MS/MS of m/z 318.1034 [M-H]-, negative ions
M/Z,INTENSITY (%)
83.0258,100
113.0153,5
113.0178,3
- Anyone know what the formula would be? C14H17N5O2S
- MS2 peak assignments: 113.0178 C4H5N2S-
- Resolved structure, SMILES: CC(=O)Nc1nc(CN2CCc3nn(C)c(=O)cc3C2)cs1
- Instrument: Bruker timsTOF Pro 2
- Which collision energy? 60 eV
- Collision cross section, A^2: 181.6
